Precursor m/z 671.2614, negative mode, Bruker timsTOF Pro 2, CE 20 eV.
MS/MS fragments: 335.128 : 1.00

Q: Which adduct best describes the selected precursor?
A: [2M-H]-
Q: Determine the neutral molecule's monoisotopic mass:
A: 336.1335
Q: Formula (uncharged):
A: C17H16N6O2
